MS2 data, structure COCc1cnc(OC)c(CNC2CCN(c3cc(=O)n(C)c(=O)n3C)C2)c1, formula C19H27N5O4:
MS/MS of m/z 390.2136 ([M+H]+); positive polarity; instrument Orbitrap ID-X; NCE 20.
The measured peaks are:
358.1873,100% "C18H24N5O3+";
166.0863,97% "C9H12NO2+";
136.0758,23% "C8H10NO+";
390.2140,5% "C19H28N5O4+";
208.1083,4% "C10H14N3O2+";
315.1819,3%;
191.1182,3% "C11H15N2O+"
